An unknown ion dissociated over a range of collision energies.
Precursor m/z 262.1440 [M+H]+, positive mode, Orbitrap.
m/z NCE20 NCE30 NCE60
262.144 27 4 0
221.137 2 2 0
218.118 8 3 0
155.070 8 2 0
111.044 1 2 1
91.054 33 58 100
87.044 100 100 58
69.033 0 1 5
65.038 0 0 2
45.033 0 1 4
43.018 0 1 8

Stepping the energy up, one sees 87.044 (C4H7O2+) lose its lead to 91.054 (C7H7+).
FRAGMENTS	91.054 C7H7+; 87.044 C4H7O2+
FORMULA	C15H19NO3
SMILES	CC1(C2(C(=O)NCc3ccccc3)CC2)OCCO1
